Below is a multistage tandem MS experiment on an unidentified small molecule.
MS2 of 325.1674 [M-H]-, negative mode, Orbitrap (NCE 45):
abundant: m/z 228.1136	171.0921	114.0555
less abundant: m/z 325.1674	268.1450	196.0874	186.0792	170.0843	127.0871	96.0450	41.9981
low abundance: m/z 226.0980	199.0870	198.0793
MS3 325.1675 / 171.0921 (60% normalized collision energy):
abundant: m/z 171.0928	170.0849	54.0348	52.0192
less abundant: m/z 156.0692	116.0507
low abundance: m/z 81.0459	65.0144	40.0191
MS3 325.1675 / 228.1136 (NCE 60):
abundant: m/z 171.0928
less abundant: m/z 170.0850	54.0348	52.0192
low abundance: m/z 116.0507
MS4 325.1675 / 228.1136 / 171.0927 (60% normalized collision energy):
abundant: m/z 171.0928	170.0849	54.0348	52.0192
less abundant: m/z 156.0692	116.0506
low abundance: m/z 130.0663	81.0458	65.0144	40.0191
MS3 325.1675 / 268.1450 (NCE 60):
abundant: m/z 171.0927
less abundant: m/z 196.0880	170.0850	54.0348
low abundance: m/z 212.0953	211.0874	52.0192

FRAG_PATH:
C18H21N4O2-, minus C7H10N2O2 gives C11H11N2-
C18H21N4O2-, minus C5H7NO gives C13H14N3O-, minus C2H3NO gives C11H11N2-
C18H21N4O2-, minus C2H3NO gives C16H18N3O-
{"formula": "C18H22N4O2", "smiles": "Cc1cccc(-c2nc(C(=O)N3CC(=O)N(C)C(C)C3)c(C)[nH]2)c1"}
